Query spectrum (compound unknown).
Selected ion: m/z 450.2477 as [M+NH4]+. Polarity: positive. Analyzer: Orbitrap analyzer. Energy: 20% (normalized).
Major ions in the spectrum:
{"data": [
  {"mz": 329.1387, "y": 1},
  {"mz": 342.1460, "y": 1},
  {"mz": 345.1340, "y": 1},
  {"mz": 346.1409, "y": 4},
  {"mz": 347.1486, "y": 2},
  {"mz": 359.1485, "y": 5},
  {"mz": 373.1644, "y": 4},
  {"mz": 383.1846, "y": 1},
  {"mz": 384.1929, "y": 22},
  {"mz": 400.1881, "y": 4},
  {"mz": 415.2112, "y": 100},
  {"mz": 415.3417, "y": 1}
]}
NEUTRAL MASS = 432.2148
PRECURSOR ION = C24H36NO7+
FRAGMENTS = 415.2112 C24H31O6+, 384.1929 C23H28O5+, 359.1485 C20H23O6+
FORMULA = C24H32O7
NP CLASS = Shikimates and Phenylpropanoids > Lignans
GROUPS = alcohol, methoxy, benzene ring
SMILES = COc1cc2c(c(OC)c1OC)-c1c(cc(OC)c(OC)c1OC)CC(C)(O)C(C)C2
NAME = Schisandrin
